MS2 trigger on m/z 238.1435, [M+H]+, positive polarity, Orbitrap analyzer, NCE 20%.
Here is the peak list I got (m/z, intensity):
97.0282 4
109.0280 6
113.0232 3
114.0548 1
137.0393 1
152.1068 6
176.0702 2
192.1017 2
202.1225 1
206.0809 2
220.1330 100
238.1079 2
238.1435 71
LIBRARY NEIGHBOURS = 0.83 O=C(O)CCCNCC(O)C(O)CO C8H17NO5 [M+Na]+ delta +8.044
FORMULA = C13H19NO3
PRECURSOR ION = C13H20NO3+
FRAGMENTS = 220.1330 C13H18NO2+; 152.1068 C9H14NO+; 109.0280 C6H5O2+
SMILES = O=C(O)C1(C(=O)N2CC3CCCCC3C2)CC1
